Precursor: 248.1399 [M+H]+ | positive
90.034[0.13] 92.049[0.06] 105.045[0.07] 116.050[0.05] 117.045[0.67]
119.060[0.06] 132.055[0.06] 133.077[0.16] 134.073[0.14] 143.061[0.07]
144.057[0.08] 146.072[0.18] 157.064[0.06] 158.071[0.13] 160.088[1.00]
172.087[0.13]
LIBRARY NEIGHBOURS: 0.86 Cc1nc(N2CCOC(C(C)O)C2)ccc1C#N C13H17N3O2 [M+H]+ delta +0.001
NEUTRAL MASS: 247.1321
CANDIDATE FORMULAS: C13H17N3O2 (+2.2 ppm), C10H18FN3O3 (-2.4 ppm), C11H22NO3P (-4.5 ppm); 6 CHNOPSFCl formulas within 10 ppm
FORMULA: C13H17N3O2
FRAGMENTS: 160.088 C9H10N3+; 146.072 C8H8N3+; 117.045 C7H5N2+
SMILES: COCC1CN(c2nc(C#N)ccc2C)CCO1
INSTRUMENT: Bruker timsTOF Pro 2
COLLISION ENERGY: 40 eV
CCS: 150.2
